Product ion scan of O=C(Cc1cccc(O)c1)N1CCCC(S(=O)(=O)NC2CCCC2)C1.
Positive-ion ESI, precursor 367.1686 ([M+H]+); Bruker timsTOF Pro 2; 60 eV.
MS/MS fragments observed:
strong (>30%): 84.082 [C5H10N+] 107.050 [C7H7O+]
medium (5-30%): 77.039 [C6H5+] 79.055 [C6H7+]
